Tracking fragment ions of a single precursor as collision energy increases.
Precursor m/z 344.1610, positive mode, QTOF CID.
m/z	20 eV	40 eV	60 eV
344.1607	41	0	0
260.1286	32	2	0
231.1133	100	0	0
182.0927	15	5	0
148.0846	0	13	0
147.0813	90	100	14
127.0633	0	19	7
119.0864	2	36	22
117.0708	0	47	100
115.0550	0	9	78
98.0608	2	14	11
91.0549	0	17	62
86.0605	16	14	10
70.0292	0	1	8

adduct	[M+H]+
fragments	260.1286 C15H18NO3+; 182.0927 C8H12N3O2+; 147.0813 C10H11O+; 127.0633 C6H9NO2+; 119.0864 C9H11+; 117.0708 C9H9+; 115.0550 C9H7+; 98.0608 C5H8NO+
formula	C18H21N3O4
smiles	Cc1nnc(C2COCCN2C(=O)COc2ccc3c(c2)CCC3)o1
name	2-(2,3-dihydro-1H-inden-5-yloxy)-1-[3-(5-methyl-1,3,4-oxadiazol-2-yl)morpholin-4-yl]ethan-1-one
